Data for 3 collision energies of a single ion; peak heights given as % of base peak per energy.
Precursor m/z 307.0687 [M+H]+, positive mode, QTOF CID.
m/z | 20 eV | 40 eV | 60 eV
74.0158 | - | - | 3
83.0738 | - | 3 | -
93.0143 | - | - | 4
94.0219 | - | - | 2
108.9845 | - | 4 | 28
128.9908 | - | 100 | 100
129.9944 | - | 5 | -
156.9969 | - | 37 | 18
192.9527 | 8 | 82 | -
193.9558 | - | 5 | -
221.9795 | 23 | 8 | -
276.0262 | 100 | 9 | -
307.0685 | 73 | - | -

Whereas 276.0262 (C11H12ClFNO2S+) is the most intense fragment under gentle conditions, 128.9908 (C6H3ClF+) prevails under harsh ones.
1. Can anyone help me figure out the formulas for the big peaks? 276.0262 C11H12ClFNO2S+, 221.9795 C7H6ClFNO2S+, 192.9527 C6H3ClFO2S+, 128.9908 C6H3ClF+, 108.9845 C6H2Cl+
2. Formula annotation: C12H16ClFN2O2S
3. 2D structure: C1CCC(NC)CN1S(=O)(=O)c1ccc(F)c(Cl)c1
